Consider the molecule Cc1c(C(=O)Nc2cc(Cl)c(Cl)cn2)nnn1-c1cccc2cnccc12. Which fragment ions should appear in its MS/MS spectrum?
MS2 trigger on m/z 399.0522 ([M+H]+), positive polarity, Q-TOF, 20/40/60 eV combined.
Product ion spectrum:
[128.0505, 8%]|[129.0570, 6%]|[144.0683, 4%]|[145.9566, 9%]|[154.0656, 9%]|[155.0631, 4%]|[169.0764, 11%]|[171.0560, 36%]
[181.0769, 55%]|[183.0904, 9%]|[188.9621, 7%]|[209.0726, 100%]|[226.9775, 5%]|[335.0694, 4%]|[371.0457, 22%]|[399.0517, 13%]
CCS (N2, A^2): 206.8
